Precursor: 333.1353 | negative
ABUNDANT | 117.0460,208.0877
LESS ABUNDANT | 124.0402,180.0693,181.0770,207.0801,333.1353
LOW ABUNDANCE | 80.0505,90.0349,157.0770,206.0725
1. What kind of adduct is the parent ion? [M-H]-
2. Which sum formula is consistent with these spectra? C19H18N4O2
3. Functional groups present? amide, benzene ring, imidazole
4. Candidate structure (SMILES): c1cc(NC(=O)CNC(=O)C2CC2)ccc1-n1cnc2ccccc21
5. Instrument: Orbitrap ID-X, MSn scans merged into one pseudo-MS2
6. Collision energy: merged NCE 20/30/40/60
